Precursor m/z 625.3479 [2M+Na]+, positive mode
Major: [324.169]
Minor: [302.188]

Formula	C17H23N3O2
Fragments	324.169 C17H23N3NaO2+
Instrument	Bruker timsTOF Pro 2
Collision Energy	20 eV
Ccs	247.0
